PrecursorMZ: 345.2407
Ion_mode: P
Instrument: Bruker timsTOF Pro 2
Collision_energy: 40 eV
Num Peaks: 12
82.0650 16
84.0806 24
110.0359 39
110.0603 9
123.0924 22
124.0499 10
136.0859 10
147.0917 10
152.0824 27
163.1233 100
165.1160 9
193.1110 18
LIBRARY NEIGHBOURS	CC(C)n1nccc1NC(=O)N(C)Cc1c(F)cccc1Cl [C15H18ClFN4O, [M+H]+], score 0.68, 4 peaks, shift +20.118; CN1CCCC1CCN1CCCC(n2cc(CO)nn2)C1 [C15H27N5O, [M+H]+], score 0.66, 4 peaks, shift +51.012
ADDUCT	[M+H]+
FORMULA	C18H28N6O
FRAGMENTS	163.1233 C10H15N2+, 152.0824 C7H10N3O+, 110.0359 C4H4N3O+
SMILES	Cc1nn(C)c(C)c1C1CCCN1CC(=O)Nc1ccnn1C(C)C
